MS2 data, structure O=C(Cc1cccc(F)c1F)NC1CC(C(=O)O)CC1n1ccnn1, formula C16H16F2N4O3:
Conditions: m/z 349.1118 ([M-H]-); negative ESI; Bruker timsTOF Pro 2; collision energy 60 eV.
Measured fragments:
127.0370:1.00
68.0250:0.47
153.0156:0.23
107.0296:0.23
126.0566:0.14
123.0933:0.10
195.0892:0.09
167.0831:0.02
